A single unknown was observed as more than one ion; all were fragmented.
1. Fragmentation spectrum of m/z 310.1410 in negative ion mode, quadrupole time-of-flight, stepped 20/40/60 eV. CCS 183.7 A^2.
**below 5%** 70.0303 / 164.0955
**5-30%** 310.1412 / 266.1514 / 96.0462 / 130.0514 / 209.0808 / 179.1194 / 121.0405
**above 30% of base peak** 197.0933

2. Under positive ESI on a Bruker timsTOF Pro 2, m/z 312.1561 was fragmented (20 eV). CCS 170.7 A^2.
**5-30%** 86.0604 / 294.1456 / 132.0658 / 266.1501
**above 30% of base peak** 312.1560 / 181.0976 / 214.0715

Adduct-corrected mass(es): 311.1483 from 310.1410 as [M-H]-; 311.1488 from 312.1561 as [M+H]+.
Formula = C14H21N3O5
Fragments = from the [M+H]+ precursor, 294.1456 C14H20N3O4+, 266.1501 C13H20N3O3+, 181.0976 C9H13N2O2+, 132.0658 C5H10NO3+, 86.0604 C4H8NO+
Smiles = CC(C)(C)c1noc(CCC(=O)N2CCOCC2C(=O)O)n1
Name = 4-[3-(3-tert-butyl-1,2,4-oxadiazol-5-yl)propanoyl]morpholine-3-carboxylic acid
